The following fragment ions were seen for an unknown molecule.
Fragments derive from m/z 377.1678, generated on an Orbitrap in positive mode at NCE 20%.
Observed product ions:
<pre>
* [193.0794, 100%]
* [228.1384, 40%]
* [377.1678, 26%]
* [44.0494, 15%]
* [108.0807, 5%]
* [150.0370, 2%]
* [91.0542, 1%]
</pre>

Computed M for [M+H]+: 377.1678 - 1.0073 = 376.1605
Mass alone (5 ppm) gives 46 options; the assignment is C23H24N2OS, error -1.1 ppm, RDBE 13.
With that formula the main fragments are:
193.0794 C10H13N2S+, loss of C13H12O
108.0807 C7H10N+, loss of C16H15NOS
Product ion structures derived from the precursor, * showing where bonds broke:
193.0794 *CCN=C(S)Nc1ccccc1C
108.0807 *Nc1ccccc1C
We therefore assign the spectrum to Cc1ccccc1NC(S)=NCCOc1ccccc1Cc1ccccc1, a compound of formula C23H24N2OS.
The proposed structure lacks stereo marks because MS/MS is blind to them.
